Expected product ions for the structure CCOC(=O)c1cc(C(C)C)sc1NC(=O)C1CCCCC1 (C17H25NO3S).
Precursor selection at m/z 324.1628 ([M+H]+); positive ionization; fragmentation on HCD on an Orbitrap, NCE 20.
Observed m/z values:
m/z 278.1209 -> I=100 [C15H20NO2S+] | 83.0853 -> I=82 [C6H11+] | 168.0477 -> I=26 [C8H10NOS+] | 111.0802 -> I=16 [C7H11O+] | 214.0895 -> I=10 [C10H16NO2S+] | 55.0541 -> I=3 [C4H7+] | 98.0959 -> I=2 [C6H12N+] | 181.0646 -> I=2.
